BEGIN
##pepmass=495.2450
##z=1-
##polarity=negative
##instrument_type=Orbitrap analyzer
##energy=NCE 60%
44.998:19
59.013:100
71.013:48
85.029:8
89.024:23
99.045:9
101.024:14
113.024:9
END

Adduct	[M+HCOO]-
Formula	C21H38O10
Class	Lipids and lipid-like molecules > Prenol lipids > Terpene glycosides
Smiles	CC(C)(O)C1CCC2(CO)C(O)CCC(C)(O)C2C1OC1OC(CO)C(O)C(O)C1O
Name	Dictamnoside D
Main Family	Rutaceae
